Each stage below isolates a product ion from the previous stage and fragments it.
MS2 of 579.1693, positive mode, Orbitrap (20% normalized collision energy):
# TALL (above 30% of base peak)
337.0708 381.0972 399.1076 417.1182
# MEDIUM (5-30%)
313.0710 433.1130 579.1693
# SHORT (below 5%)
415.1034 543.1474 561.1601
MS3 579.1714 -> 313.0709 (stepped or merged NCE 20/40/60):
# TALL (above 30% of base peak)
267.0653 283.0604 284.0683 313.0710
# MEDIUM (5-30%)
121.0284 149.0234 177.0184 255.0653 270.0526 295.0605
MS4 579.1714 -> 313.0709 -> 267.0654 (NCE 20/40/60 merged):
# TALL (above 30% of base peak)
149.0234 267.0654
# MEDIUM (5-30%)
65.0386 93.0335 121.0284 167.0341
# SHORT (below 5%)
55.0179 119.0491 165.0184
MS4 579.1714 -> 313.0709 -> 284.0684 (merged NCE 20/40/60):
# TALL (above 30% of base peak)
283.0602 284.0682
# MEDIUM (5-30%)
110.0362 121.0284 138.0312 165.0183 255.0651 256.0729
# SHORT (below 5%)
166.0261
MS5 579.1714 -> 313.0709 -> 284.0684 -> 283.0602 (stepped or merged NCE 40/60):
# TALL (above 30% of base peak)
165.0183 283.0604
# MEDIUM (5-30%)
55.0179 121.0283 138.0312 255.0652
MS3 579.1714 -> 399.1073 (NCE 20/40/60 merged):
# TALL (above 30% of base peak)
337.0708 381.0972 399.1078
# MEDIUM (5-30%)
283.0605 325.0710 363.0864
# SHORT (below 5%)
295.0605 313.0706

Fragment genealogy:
C27H31O14+ -(C10H18O8)-> C17H13O6+ -(CH2O2)-> C16H11O4+
C27H31O14+ -(C10H18O8)-> C17H13O6+ -(CHO)-> C16H12O5+ -(H)-> C16H11O5+
C27H31O14+ -(C6H12O6)-> C21H19O8+
1. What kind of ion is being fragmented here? [M+H]+
2. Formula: C27H30O14
3. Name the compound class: Flavonoids / Flavonoid glycosides
4. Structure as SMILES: CC1OC(Oc2cc(O)c3c(=O)cc(-c4ccc(O)cc4)oc3c2C2OC(CO)C(O)C(O)C2O)C(O)C(O)C1O
